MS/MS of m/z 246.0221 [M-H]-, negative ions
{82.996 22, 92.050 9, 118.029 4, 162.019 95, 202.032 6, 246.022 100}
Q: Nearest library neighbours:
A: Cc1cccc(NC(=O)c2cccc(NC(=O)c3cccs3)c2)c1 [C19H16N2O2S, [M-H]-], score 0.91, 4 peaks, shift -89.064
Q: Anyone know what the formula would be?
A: C12H9NO3S
Q: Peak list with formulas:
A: 202.032 C11H8NOS-, 162.019 C8H4NO3-, 118.029 C7H4NO-, 92.050 C6H6N-, 82.996 C4H3S-
Q: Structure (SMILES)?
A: c1(NC(=O)c2cccs2)ccc(C(=O)O)cc1
Q: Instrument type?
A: Orbitrap ID-X
Q: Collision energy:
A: NCE 20
